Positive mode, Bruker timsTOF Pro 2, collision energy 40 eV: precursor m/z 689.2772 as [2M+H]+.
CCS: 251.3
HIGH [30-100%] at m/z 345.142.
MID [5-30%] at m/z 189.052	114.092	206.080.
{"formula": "C16H19F3N2O3", "smiles": "O=C(NCc1ccccc1OCC(F)(F)F)NC1CC2CCC1O2"}
